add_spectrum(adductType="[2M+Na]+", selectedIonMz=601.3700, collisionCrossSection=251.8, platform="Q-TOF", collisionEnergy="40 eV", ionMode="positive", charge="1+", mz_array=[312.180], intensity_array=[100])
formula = C15H23N5O
rdbe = 7
